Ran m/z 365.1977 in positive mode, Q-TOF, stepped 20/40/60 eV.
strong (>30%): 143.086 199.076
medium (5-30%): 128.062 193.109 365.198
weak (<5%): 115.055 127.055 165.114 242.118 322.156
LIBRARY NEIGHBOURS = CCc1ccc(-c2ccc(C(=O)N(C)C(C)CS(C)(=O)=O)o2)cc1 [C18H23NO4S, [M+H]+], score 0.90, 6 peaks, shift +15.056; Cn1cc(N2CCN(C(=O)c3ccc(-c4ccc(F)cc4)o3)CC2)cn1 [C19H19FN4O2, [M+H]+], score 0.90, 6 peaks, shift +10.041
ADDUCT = [M+H]+
FORMULA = C21H24N4O2
PRECURSOR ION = C21H25N4O2+
GROUPS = amide, benzene ring, piperazine, furan, pyrazole
SMILES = CCc1ccc(-c2ccc(C(=O)N3CCN(c4cnn(C)c4)CC3)o2)cc1
